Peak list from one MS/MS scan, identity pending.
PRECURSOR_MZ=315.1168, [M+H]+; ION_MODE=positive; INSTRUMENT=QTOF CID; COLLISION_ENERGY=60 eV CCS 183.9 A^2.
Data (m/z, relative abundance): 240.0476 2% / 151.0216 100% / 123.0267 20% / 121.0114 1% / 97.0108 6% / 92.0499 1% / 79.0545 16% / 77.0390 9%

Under [M+H]+, neutral M equals 315.1168 - 1.0073 = 314.1095 Da.
Elemental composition C17H18N2O2S (+2.0 ppm, RDBE 10), picked from 53 formulas within 10 ppm.
So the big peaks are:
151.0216 C8H7OS+, loss of C9H12N2O
123.0267 C7H7S+, loss of C10H12N2O2
97.0108 C5H5S+, loss of C12H14N2O2
79.0545 C6H7+, loss of C11H12N2O2S
77.0390 C6H5+, loss of C11H14N2O2S; phenyl
Confirmed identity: N-[3-(ethylcarbamoyl)phenyl]-4H,5H,6H-cyclopenta[b]thiophene-2-carboxamide, C17H18N2O2S, CCNC(=O)c1cccc(NC(=O)c2cc3c(s2)CCC3)c1
